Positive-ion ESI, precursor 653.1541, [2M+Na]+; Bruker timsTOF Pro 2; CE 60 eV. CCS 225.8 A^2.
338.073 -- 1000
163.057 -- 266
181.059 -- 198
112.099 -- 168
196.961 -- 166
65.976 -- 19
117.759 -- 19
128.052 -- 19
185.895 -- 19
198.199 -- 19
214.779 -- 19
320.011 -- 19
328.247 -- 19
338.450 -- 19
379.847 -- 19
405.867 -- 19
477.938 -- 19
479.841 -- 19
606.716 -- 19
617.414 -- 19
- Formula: C13H12F3N3O3
- Candidate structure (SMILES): O=C(NC1COCC1O)c1nc(C(F)(F)F)n2ccccc12
